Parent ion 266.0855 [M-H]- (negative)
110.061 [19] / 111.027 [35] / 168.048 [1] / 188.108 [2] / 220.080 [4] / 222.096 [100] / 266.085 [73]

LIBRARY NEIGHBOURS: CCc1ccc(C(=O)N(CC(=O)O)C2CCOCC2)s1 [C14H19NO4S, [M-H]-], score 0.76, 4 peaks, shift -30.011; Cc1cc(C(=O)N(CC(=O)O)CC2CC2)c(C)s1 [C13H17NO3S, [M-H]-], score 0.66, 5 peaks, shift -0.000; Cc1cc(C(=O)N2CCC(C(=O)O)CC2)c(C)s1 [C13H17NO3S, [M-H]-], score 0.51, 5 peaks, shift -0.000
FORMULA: C13H17NO3S
GROUPS: carboxylic acid; amide; piperidine; thiophene
SMILES: Cc1cc(C(=O)N2CCCCC2C(=O)O)sc1C
NAME: (2R)-1-(4,5-dimethylthiophene-2-carbonyl)piperidine-2-carboxylic acid
INSTRUMENT: Bruker timsTOF Pro 2
COLLISION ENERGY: 20 eV
CCS: 229.8
